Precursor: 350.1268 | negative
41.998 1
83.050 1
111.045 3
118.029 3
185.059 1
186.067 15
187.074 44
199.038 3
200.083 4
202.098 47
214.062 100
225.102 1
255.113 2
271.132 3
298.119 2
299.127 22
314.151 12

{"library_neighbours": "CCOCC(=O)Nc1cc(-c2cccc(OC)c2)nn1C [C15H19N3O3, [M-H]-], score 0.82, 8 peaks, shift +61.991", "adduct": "[M+Cl]-", "formula": "C17H21N3O3", "fragments": "299.127 C16H17N3O3-, 214.062 C11H8N3O2-, 202.098 C11H12N3O-, 187.074 C10H9N3O-, 186.067 C10H8N3O-", "groups": "amide; methoxy; benzene ring; pyrazole", "smiles": "COc1cccc(-c2cc(NC(=O)C3CCOCC3)n(C)n2)c1", "instrument": "Orbitrap ID-X", "collision_energy": "NCE 60%"}
